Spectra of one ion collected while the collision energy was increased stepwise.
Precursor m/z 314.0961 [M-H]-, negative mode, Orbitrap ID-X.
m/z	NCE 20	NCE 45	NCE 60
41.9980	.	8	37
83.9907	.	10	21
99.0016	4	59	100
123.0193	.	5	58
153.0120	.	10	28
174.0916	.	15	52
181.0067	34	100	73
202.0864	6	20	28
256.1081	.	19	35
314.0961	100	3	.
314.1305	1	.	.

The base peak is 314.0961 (C16H16N3O2S-) when the collision energy is low and 99.0016 (C3H3N2S-) when it is high.
Molecular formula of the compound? C16H17N3O2S
Record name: 1-(3,5-dimethylphenyl)-5-oxo-N-(1,3-thiazol-2-yl)pyrrolidine-3-carboxamide
Molecular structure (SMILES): Cc1cc(C)cc(N2CC(C(=O)Nc3nccs3)CC2=O)c1
